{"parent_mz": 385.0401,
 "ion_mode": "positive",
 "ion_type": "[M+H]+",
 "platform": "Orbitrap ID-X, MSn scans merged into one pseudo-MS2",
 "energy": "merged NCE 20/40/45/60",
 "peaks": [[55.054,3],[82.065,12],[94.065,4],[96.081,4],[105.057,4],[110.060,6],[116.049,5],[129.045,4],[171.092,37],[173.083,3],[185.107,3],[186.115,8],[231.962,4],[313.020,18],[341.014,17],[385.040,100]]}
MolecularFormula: C15H17IN2O2. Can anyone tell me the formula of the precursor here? C15H18IN2O2+. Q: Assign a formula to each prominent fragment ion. 341.014 C13H14IN2O+; 313.020 C12H14IN2+; 186.115 C12H14N2+; 171.092 C11H11N2+; 82.065 C5H8N+. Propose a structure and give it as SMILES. O=C1C(N2CCOCC2)=CCCN1c1ccc(I)cc1.
